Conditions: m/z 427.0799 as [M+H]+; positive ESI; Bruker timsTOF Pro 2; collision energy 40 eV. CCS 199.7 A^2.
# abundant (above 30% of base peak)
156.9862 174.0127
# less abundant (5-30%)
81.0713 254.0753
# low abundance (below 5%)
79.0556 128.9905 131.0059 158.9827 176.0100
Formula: C20H18Cl2F2N2O2
Smiles: O=C(NC1CCC(NC(=O)c2ccc(F)cc2Cl)CC1)c1ccc(F)cc1Cl
